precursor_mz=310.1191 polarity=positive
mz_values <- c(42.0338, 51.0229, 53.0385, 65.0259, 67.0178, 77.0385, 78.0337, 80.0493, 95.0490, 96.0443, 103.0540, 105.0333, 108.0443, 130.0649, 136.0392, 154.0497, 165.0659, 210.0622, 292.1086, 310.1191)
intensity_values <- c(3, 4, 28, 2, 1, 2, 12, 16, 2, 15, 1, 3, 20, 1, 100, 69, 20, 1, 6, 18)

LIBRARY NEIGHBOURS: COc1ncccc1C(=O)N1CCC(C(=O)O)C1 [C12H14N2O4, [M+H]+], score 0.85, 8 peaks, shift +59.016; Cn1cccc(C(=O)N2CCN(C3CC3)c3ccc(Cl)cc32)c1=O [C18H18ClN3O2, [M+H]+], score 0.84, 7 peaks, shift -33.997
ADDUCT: [M+H]+
NEUTRAL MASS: 309.1113
FORMULA: C17H15N3O3
NEUTRAL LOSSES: H2O (water) to 292.1086
SMILES: Cn1cccc(C(=O)NCc2cc(-c3ccccc3)on2)c1=O
INSTRUMENT: Orbitrap ID-X, MSn scans merged into one pseudo-MS2
COLLISION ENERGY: merged NCE 20/30/40/60
